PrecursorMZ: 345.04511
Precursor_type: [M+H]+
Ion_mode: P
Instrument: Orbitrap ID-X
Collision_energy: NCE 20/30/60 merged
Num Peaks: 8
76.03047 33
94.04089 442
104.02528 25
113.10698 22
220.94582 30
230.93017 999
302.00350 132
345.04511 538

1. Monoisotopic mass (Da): 344.0386
2. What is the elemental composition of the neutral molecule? C13H17IN2O
3. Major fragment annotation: 302.00350 C11H13INO+; 230.93017 C7H4IO+; 76.03047 C6H4+
4. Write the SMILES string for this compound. CCN1CCN(C(=O)c2ccccc2I)CC1
